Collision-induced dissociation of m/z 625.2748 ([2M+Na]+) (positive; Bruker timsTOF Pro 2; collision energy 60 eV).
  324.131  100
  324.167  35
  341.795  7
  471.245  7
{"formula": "C16H19N3O3"}
